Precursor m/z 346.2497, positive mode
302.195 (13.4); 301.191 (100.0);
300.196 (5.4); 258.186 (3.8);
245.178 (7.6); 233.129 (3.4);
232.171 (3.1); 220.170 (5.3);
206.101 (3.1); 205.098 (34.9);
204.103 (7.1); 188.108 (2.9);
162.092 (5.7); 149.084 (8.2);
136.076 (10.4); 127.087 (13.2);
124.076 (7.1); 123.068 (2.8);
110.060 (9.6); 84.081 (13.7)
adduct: [M+H]+
neutral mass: 345.2416
candidate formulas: C13H31N9S (+0.3 ppm), C20H31N3O2 (+2.3 ppm), C19H36ClNO2 (-3.0 ppm), C10H29F2N9O2 (+3.5 ppm), C15H29F2N7 (-8.2 ppm); 14 CHNOPSFCl formulas within 10 ppm
formula: C20H31N3O2
fragments: 301.191 C18H25N2O2+; 245.178 C16H23NO+; 205.098 C11H13N2O2+; 149.084 C9H11NO+; 136.076 C8H10NO+; 127.087 C6H11N2O+; 110.060 C6H8NO+; 84.081 C5H10N+
smiles: Cc1ccc(NC2CCN(C(N)=O)CC2)cc1OCC1CCCCC1
instrument: Bruker timsTOF Pro 2
collision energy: 40 eV
ccs: 194.1
